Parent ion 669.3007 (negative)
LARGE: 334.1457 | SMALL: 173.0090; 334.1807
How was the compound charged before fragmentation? [2M-H]-. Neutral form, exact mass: 335.1533. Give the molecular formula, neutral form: C18H22FNO4. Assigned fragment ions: 334.1457 C18H21FNO4-. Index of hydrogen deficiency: 8. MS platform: Bruker timsTOF Pro 2. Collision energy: 40 eV. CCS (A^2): 249.0.
